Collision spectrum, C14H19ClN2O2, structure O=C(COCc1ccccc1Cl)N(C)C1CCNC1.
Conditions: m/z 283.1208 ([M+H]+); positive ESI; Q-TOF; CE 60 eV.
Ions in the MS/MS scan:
> 30 % at m/z 125.0163.
5–30 % at m/z 89.0398,99.0009.
CCS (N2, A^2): 164.3
